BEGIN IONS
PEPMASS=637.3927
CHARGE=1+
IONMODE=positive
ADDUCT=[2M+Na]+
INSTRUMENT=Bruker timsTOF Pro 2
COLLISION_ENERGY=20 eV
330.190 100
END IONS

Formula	C15H25N5O2
